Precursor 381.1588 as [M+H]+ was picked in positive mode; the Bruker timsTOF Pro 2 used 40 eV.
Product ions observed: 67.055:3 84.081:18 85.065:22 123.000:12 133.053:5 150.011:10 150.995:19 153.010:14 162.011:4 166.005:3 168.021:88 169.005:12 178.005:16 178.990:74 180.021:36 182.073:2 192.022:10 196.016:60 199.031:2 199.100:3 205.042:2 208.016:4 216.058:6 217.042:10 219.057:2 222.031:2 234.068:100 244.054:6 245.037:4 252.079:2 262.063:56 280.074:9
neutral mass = 380.1503
precursor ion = C19H26ClN2O4+
fragments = 262.063 C14H13ClNO2+; 234.068 C13H13ClNO+; 196.016 C9H7ClNO2+; 178.990 C9H4ClO2+; 168.021 C8H7ClNO+
formula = C19H25ClN2O4
rdbe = 8
groups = amide; alcohol; benzene ring; aryl chloride
smiles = CC1(CO)CCN1C(=O)Cc1c(Cl)cccc1C(=O)N1CCC1(C)CO
